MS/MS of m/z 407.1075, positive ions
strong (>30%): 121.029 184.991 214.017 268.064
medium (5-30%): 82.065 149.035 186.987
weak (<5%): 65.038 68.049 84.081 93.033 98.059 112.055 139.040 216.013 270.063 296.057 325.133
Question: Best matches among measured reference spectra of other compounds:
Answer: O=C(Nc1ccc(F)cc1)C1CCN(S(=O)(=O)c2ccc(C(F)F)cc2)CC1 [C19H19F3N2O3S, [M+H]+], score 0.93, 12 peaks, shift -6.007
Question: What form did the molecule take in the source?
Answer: [M+H]+
Question: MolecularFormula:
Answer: C19H19FN2O5S
Question: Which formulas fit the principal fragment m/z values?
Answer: 268.064 C12H14NO4S+, 214.017 C8H8NO4S+, 184.991 C7H5O4S+, 121.029 C7H5O2+, 112.055 C6H7FN+, 82.065 C5H8N+
Question: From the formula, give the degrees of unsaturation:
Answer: 11
Question: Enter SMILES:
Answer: O=C(O)c1ccc(S(=O)(=O)N2CCC(C(=O)Nc3ccc(F)cc3)CC2)cc1
Question: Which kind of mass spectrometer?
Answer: Bruker timsTOF Pro 2
Question: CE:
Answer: 40 eV
Question: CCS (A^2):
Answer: 193.8
